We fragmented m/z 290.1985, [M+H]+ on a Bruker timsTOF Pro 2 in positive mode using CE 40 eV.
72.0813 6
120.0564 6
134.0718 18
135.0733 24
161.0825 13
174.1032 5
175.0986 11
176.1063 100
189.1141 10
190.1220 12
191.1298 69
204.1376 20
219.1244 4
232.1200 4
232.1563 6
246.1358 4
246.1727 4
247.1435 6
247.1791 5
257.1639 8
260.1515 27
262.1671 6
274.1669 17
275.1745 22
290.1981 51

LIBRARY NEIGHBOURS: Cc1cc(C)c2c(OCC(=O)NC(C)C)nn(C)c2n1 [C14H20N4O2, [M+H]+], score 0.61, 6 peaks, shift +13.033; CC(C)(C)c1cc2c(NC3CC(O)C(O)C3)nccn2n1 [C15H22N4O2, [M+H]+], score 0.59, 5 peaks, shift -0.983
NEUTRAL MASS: 289.1903
FORMULA: C15H23N5O
PRECURSOR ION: C15H24N5O+
FRAGMENTS: 275.1745 C14H21N5O+; 274.1669 C14H20N5O+; 260.1515 C13H18N5O+; 191.1298 C10H15N4+; 175.0986 C9H11N4+
NAME: 7-tert-butyl-N,N-diethyl-2-methyl-[1,2,4]triazolo[1,5-a]pyrimidine-5-carboxamide
SMILES: CCN(CC)C(=O)c1cc(C(C)(C)C)n2nc(C)nc2n1
